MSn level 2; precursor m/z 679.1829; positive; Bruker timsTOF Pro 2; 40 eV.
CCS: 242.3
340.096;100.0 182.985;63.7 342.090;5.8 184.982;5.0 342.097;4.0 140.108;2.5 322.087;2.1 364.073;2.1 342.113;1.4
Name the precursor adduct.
[2M+H]+
Which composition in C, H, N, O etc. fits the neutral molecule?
C16H18ClNO5
What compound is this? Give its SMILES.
O=C(O)CCC1CCCN(C(=O)c2cc(Cl)c3c(c2)OCO3)C1
Library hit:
3-[1-(7-chloro-1,3-dioxaindane-5-carbonyl)piperidin-3-yl]propanoic acid
